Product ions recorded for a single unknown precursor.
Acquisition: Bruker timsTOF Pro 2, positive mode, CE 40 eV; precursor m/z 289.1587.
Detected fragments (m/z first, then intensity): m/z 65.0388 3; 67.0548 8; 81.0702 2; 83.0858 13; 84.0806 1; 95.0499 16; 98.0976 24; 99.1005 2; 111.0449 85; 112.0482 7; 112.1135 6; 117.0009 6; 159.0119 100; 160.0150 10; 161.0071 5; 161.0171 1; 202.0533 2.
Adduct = [M+H]+
Formula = C13H24N2O3S
Smiles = Cc1cc(S(=O)(=O)N(C)CCC(N)C(C)C)c(C)o1
